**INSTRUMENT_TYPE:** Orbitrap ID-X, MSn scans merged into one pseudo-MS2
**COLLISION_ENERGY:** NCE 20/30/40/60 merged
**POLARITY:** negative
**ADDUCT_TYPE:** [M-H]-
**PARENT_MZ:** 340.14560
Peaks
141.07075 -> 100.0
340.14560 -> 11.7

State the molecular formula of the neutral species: C22H19N3O. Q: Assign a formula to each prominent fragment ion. 141.07075 C11H9-. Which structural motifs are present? amide, benzene ring. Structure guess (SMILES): Cc1nc2ccc(NC(=O)Cc3cccc4ccccc34)cc2nc1C. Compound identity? N-(2,3-dimethyl-6-quinoxalinyl)-2-(1-naphthyl)acetamide.
